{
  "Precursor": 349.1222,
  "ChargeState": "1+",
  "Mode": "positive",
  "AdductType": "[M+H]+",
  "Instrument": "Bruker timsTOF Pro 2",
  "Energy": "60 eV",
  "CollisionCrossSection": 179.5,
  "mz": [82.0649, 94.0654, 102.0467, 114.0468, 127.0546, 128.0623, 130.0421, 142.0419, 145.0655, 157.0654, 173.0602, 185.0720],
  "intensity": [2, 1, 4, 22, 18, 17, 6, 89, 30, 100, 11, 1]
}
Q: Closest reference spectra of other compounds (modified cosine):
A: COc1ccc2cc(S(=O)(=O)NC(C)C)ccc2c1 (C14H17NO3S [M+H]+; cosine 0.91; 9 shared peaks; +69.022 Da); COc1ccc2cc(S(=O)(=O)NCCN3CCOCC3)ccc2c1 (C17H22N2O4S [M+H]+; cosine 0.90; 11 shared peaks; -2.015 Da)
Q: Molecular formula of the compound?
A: C17H20N2O4S
Q: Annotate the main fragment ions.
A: 157.0654 C11H9O+, 145.0655 C10H9O+, 142.0419 C10H6O+, 127.0546 C10H7+, 114.0468 C9H6+
Q: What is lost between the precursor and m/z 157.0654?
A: C6H12N2O3S
Q: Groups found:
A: amide; methoxy; sulfonamide; benzene ring; piperidine
Q: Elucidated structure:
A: COc1ccc2cc(S(=O)(=O)N3CCC(C(N)=O)CC3)ccc2c1
